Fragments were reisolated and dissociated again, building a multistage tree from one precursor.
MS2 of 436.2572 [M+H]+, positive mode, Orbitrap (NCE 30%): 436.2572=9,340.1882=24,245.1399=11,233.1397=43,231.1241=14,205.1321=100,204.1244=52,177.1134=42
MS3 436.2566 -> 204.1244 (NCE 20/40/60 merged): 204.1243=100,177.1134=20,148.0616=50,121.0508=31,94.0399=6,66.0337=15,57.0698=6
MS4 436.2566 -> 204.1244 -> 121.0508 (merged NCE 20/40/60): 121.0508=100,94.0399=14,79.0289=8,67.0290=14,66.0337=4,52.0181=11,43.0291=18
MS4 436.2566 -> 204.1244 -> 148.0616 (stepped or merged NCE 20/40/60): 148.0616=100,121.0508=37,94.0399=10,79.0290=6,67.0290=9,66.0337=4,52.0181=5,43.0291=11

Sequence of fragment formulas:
C22H30N9O+ -(C12H16N4O)-> C10H14N5+ -(C5H9N)-> C5H5N4+
C22H30N9O+ -(C12H16N4O)-> C10H14N5+ -(C4H8)-> C6H6N5+
Neutral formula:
C22H29N9O
What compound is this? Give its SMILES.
C1CCN(c2ccc(C(=O)N(C)C3CN(c4ccc5nnc(C(C)(C)C)n5n4)C3)nn2)C1
